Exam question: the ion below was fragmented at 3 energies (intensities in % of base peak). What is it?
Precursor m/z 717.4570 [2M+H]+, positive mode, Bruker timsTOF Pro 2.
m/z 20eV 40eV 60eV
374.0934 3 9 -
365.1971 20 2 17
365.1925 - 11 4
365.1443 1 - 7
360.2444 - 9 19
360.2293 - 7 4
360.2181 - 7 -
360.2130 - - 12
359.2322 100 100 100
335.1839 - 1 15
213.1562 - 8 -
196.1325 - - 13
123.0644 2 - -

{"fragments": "359.2322 C21H31N2O3+", "formula": "C21H30N2O3", "smiles": "CCc1ccccc1CC(=O)N1CCC(CC2OCCC2C(N)=O)CC1"}
